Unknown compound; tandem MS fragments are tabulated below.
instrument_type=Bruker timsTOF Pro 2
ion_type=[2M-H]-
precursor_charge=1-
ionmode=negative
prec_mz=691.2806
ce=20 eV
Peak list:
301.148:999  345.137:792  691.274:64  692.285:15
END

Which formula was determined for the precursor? C34H37F2N8O6-. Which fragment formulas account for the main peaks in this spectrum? 345.137 C17H18FN4O3-; 301.148 C16H18FN4O-. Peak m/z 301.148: C16H18FN4O-. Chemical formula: C17H19FN4O3. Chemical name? 3-{3-[(2-fluorophenyl)methyl]-5H,6H,7H,8H-[1,2,4]triazolo[4,3-a]pyrazin-7-yl}-2,2-dimethyl-3-oxopropanoic acid. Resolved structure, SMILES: CC(C)(C(=O)O)C(=O)N1CCn2c(Cc3ccccc3F)nnc2C1.
